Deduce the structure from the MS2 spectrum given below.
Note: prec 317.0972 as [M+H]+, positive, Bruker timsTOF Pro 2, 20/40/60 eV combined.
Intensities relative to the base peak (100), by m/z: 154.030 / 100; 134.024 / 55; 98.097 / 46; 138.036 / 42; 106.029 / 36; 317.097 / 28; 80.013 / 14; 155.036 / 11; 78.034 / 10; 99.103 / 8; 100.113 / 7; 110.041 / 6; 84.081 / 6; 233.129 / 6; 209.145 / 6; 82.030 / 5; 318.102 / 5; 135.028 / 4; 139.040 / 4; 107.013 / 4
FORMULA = C13H17FN2O4S
GROUPS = carboxylic acid, aniline nitrogen, sulfonamide, benzene ring, piperidine, aryl fluoride
SMILES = CC1CCN(S(=O)(=O)Nc2ccc(F)c(C(=O)O)c2)CC1
